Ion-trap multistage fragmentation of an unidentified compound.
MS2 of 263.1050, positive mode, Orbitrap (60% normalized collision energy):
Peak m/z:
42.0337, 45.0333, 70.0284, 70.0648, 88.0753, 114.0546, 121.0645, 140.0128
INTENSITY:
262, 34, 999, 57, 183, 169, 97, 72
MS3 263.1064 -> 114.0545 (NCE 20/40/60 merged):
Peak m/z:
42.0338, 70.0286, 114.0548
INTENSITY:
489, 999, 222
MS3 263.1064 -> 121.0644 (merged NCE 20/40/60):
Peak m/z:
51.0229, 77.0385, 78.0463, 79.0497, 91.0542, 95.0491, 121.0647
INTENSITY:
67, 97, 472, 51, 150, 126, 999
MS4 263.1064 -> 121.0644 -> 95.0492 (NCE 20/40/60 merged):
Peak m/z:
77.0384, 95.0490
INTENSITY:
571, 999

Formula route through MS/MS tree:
C10H19N2O4S+ -(C5H11NO2S)-> C5H8NO2+
1. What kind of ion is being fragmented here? [M+H]+
2. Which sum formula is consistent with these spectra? C10H18N2O4S
3. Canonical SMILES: O=C(NC1CCCS(=O)(=O)C1)N1CCOCC1
